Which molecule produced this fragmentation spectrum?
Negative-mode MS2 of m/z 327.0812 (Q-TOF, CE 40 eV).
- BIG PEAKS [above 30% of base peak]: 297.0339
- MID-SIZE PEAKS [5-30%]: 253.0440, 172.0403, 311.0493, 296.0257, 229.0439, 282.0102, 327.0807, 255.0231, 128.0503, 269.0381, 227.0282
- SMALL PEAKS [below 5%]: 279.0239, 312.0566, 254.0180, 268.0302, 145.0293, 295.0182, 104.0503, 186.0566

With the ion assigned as [M-H]-, the free molecule has mass 327.0812 + 1.0073 = 328.0885.
Note: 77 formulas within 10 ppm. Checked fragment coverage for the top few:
C9H18ClFN6O2S +0.1 ppm, 91%
C8H18FN6O3PS +0.6 ppm, 95%
C17H16N2O3S +1.0 ppm, 93%
C16H18ClFO4 +2.2 ppm, 84%
C15H18FO5P +2.7 ppm, 84%
Parsimony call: C17H16N2O3S (+1.0 ppm, RDBE 11) beats C8H18FN6O3PS, which covers the fragments equally but needs more heteroatom kinds.
Assigned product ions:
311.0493 C16H11N2O3S-, loss of CH4
297.0339 C15H9N2O3S-, loss of C2H6
296.0257 C15H8N2O3S-, loss of C2H7
269.0381 C14H9N2O2S-, loss of C3H6O
253.0440 C14H9N2OS-, loss of C3H6O2 (methyl acetate or propionic acid)
Confirmed: COc1cc(C=C(C)c2nc3sccc3c(=O)[nH]2)cc(OC)c1 (C17H16N2O3S).
Configuration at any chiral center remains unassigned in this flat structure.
